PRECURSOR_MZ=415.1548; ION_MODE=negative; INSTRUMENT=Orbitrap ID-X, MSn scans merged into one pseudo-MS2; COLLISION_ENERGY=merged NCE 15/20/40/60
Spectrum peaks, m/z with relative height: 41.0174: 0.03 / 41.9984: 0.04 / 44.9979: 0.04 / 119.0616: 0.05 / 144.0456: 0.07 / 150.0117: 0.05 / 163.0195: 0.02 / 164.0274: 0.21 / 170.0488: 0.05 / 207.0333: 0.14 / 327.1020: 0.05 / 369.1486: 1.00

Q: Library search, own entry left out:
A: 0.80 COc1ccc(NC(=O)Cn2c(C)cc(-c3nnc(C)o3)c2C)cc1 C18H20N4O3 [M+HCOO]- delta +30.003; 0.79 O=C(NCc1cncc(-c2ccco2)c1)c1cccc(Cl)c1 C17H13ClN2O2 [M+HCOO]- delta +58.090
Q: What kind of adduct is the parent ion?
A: [M+HCOO]-
Q: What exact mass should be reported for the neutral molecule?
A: 370.1560
Q: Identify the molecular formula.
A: C20H23ClN4O
Q: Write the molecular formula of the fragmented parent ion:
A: C21H24ClN4O3-
Q: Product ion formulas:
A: 369.1486 C20H22ClN4O-, 207.0333 C10H8ClN2O-, 164.0274 C9H7ClN-
Q: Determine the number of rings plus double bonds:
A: 11
Q: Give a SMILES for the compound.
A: CC(C)n1cc2c(n1)C(NC(=O)Cc1c[nH]c3cccc(Cl)c13)CCC2
